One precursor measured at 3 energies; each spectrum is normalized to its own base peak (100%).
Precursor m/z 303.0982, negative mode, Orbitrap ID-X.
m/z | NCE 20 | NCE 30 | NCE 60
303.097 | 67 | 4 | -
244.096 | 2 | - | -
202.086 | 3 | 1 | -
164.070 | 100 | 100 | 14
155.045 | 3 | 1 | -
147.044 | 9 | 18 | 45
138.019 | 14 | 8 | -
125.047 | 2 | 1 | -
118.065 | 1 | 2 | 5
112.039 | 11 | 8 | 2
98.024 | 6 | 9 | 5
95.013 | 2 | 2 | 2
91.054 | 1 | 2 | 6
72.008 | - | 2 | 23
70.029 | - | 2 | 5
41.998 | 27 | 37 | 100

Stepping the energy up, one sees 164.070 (C9H10NO2-) lose its lead to 41.998 (CNO-).
- Adduct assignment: [M-H]-
- what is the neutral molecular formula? C15H16N2O5
- Enter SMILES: OC(=O)C(Cc1ccccc1)NC(=O)CCc1cc(=O)[nH]o1
